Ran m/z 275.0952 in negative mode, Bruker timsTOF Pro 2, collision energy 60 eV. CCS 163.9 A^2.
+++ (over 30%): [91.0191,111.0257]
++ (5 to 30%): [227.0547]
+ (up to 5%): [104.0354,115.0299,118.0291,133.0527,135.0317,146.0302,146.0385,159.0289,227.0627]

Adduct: [M-H]-
Formula: C13H13FN4O2
Smiles: O=C(Nc1nnc2n1CCCC2)c1c(O)cccc1F
Name: 2-fluoro-6-hydroxy-N-{5H,6H,7H,8H-[1,2,4]triazolo[4,3-a]pyridin-3-yl}benzamide
